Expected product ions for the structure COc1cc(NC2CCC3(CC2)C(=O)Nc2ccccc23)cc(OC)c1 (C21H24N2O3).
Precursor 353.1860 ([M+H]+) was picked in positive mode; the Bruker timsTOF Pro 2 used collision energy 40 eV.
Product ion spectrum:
- MAJOR (over 30%): 134.0607 146.0608 154.0872 158.0608
- MODERATE (5 to 30%): 67.0544 122.0604 130.0658 132.0449 139.0634 156.0813 172.1123 182.0971 200.1079
- MINOR (up to 5%): 106.0656 111.0683 123.0685 128.0496
